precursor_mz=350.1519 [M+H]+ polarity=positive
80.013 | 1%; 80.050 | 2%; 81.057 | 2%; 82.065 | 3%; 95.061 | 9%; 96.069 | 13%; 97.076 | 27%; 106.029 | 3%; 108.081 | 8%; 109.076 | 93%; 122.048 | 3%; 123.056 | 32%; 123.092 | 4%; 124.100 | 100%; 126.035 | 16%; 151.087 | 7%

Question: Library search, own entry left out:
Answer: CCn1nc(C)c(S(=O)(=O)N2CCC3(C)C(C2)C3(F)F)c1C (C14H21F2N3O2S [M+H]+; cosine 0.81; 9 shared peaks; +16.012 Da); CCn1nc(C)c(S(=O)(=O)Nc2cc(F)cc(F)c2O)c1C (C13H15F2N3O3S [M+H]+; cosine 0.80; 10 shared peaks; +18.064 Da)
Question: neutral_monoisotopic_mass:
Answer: 349.1438
Question: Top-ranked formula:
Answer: C17H20FN3O4
Question: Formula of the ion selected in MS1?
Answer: C17H21FN3O4+
Question: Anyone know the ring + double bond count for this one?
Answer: 9
Question: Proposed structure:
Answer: CCn1nc(C)c(C(=O)Nc2ccc(OC(C)C(=O)O)c(F)c2)c1C
Question: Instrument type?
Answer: Bruker timsTOF Pro 2
Question: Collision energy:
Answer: 60 eV
Question: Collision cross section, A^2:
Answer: 180.1
